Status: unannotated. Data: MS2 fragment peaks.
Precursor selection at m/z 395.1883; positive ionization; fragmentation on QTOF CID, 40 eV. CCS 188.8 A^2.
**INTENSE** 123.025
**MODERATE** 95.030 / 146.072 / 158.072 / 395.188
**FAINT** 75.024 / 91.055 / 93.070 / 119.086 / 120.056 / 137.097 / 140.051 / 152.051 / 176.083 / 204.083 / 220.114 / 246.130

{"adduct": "[M+H]+", "fragments": "158.072 C9H8N3+, 123.025 C7H4FO+, 95.030 C6H4F+", "formula": "C22H23FN4O2", "groups": "amide; nitrile; benzene ring; pyridine; piperidine; aryl fluoride", "smiles": "N#Cc1cccnc1NC1CCOC1C1CCN(C(=O)c2ccccc2F)CC1"}
